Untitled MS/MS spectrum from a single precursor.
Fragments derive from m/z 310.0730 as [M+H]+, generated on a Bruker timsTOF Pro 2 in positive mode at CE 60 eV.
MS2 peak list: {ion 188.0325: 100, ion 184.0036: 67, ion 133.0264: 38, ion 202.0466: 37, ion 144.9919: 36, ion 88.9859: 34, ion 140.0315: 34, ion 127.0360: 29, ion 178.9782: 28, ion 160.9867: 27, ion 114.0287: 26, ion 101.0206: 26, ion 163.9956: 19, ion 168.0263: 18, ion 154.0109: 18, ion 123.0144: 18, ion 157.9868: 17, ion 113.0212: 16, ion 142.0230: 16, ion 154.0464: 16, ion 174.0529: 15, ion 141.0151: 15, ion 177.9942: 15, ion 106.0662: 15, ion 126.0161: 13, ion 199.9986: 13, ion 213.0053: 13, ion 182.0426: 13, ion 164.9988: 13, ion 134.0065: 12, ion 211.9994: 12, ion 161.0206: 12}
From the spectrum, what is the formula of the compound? C12H14F3NO3S. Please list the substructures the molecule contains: aniline nitrogen; sulfonamide; benzene ring; trifluoromethyl. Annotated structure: CCCS(=O)(=O)N1CCOc2c1cccc2C(F)(F)F.
